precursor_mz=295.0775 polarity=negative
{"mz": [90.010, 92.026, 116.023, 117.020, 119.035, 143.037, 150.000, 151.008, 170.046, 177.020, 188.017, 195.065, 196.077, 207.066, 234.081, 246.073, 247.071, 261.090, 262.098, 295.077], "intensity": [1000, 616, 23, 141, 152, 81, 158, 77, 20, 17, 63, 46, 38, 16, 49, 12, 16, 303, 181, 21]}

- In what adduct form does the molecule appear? [M-H]-
- Determine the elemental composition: C14H12N6S
- What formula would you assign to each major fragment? 151.008 C5H3N4S-; 150.000 C5H2N4S-; 119.035 C5H3N4-; 117.020 C5HN4-; 92.026 C4H2N3-; 90.010 C4N3-
- Connectivity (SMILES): Cc1ccc2nc(CSc3ncc(C#N)c(N)n3)cn2c1
- Instrument: Bruker timsTOF Pro 2
- CE: 40 eV
- Collision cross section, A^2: 173.4
